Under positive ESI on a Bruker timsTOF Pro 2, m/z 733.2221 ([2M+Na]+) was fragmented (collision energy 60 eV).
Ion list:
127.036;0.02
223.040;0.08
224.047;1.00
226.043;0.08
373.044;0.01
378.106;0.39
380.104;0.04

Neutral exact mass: 355.1166. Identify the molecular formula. C16H19F2N3O2S. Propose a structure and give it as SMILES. CCC(Sc1n[nH]c(=O)n1CC1CCCO1)c1ccc(F)cc1F. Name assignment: 3-{[1-(2,4-difluorophenyl)propyl]sulfanyl}-4-[(oxolan-2-yl)methyl]-4,5-dihydro-1H-1,2,4-triazol-5-one.
